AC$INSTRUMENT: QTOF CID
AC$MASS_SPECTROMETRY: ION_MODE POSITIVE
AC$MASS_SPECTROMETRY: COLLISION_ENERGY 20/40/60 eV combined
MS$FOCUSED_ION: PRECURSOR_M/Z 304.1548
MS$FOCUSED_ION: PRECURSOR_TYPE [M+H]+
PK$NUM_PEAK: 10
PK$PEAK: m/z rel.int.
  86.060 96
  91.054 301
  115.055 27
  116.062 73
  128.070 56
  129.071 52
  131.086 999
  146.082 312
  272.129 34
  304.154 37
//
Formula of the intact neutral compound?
C17H21NO4
Major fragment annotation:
146.082 C6H12NO3+, 131.086 C10H11+, 91.054 C7H7+
Exam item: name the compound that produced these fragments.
methyl (1s,3s)-3-hydroxy-1-(1,2,3,4-tetrahydronaphthalene-1-amido)cyclobutane-1-carboxylate
Connectivity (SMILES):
COC(=O)C1(NC(=O)C2CCCc3ccccc32)CC(O)C1
